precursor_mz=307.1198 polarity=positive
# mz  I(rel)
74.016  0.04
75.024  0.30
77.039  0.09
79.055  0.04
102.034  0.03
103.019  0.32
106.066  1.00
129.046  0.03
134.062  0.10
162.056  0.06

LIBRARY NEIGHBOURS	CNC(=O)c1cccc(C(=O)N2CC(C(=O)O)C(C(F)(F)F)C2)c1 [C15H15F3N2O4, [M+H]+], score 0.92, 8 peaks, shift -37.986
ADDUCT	[M+H]+
FORMULA	C17H14N4O2
SMILES	CNC(=O)c1cccc(C(=O)Nc2cnc3ccccc3n2)c1
INSTRUMENT	Bruker timsTOF Pro 2
COLLISION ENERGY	60 eV
CCS	176.4
